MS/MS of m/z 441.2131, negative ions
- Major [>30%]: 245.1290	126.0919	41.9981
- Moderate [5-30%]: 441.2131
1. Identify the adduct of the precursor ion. [M-H]-
2. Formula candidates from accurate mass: C19H34F3N2O4P (-1.0 ppm), C23H38O4S2 (-1.8 ppm), C21H38ClF2O3P (-2.6 ppm), C23H30N4O5 (-2.8 ppm), C11H27F5N10O3 (+3.6 ppm); 65 CHNOPSFCl formulas within 5 ppm
3. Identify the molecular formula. C23H30N4O5
4. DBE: 11
5. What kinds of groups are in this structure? amide; imide; urea; benzene ring; piperidine
6. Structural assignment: CCC1(CC)NC(=O)N(CC(=O)N2CC(C(=O)N3CCCCC3)Oc3ccccc32)C1=O
7. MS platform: Orbitrap ID-X
8. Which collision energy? NCE 30
